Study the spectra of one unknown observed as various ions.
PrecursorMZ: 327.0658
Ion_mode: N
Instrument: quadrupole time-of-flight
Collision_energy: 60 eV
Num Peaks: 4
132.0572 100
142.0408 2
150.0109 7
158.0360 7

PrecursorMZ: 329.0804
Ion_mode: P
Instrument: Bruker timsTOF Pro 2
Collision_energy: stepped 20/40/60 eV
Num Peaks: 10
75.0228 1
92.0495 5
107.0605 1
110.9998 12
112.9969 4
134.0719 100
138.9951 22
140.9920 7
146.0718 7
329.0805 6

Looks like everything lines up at 328.0731 from 327.0658 as [M-H]-, 328.0731 from 329.0804 as [M+H]+ neutral.
Formula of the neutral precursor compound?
C16H13ClN4O2
Fragmentation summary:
from the [M+H]+ precursor, 146.0718 C8H8N3+; 138.9951 C7H4ClO+; 134.0719 C7H8N3+; 110.9998 C6H4Cl+; 92.0495 C6H6N+
Putative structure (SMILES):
O=C(CNC(=O)c1cccc(Cl)c1)Nc1nc2ccccc2[nH]1
